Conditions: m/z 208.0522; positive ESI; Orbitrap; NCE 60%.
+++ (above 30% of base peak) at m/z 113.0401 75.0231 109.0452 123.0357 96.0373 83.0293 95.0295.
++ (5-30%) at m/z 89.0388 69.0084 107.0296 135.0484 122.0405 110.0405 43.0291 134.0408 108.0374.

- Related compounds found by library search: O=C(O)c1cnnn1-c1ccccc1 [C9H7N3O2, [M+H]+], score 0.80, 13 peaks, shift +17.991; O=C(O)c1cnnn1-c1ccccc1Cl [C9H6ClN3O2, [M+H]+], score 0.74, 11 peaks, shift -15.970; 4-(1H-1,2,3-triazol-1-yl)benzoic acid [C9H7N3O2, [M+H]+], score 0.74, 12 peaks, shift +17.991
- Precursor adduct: [M+H]+
- Which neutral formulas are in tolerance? C10H10NO2P (0.0 ppm), C11H10ClNO (-0.8 ppm), C9H6FN3O2 (+2.5 ppm), C6H7F2N3O3 (-3.0 ppm)
- Which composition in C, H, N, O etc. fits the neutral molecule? C9H6FN3O2
- What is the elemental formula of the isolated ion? C9H7FN3O2+
- Determine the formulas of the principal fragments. 109.0452 C7H6F+, 96.0373 C6H5F+, 75.0231 C6H3+
- rdbe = 8
- What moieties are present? carboxylic acid, benzene ring, aryl fluoride
- Deduced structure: n1ncc(C(=O)O)n1-c1cccc(F)c1
